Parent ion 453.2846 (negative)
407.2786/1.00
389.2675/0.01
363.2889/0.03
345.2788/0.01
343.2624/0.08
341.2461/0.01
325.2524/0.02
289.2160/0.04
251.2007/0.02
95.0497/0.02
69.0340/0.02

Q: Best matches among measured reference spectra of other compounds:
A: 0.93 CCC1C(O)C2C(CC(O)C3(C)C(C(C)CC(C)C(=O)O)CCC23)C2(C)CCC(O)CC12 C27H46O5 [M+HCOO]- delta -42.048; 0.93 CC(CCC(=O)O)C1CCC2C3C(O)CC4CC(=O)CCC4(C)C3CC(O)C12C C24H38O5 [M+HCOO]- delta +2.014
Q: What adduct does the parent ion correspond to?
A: [M+HCOO]-
Q: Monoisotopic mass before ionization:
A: 408.2876
Q: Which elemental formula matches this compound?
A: C24H40O5
Q: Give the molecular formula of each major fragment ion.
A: 407.2786 C24H39O5-; 363.2889 C23H39O3-; 343.2624 C23H35O2-; 289.2160 C19H29O2-
Q: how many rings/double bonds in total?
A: 5
Q: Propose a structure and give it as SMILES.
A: CC(CCC(=O)O)C1CCC2C3C(O)CC4CC(O)CCC4(C)C3CC(O)C12C
Q: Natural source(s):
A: Homo sapiens, Caenorhabditis elegans
Q: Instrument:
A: Orbitrap ID-X
Q: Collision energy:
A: NCE 15/20/60 merged
